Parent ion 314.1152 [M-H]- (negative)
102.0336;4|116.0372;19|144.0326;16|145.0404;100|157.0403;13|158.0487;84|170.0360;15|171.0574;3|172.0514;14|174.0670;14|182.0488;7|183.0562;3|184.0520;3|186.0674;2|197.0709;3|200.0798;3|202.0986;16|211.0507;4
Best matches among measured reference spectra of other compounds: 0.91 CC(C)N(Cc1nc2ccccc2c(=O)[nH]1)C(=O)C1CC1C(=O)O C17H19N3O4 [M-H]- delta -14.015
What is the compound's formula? C16H17N3O4
Main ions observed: 202.0986 C11H12N3O-, 174.0670 C9H8N3O-, 172.0514 C9H6N3O-, 170.0360 C9H4N3O-, 158.0487 C9H6N2O-, 157.0403 C9H5N2O-, 145.0404 C8H5N2O-, 144.0326 C8H4N2O-
Which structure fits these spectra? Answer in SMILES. C(=O)(O)C1CC1C(=O)N(CC)Cc1nc2ccccc2c(=O)[nH]1
Instrument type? Bruker timsTOF Pro 2
Which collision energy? 60 eV
Collision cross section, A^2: 179.7
